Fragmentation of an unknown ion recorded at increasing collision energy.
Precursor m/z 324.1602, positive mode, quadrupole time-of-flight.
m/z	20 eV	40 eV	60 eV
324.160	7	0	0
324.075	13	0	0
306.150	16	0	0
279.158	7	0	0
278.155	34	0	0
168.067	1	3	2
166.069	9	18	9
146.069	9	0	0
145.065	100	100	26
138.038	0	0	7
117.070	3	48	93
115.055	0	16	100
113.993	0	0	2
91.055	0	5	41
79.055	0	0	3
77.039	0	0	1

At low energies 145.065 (C10H9O+) dominates the spectrum; 115.055 (C9H7+) does so at high energies.
Adduct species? [M+H]+. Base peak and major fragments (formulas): 306.150 C20H20NO2+, 278.155 C19H20NO+, 145.065 C10H9O+, 117.070 C9H9+, 115.055 C9H7+, 91.055 C7H7+. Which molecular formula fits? C20H21NO3. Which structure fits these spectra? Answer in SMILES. CC(CNC(=O)c1cccc2c1CCC2)(C(=O)O)c1ccccc1.
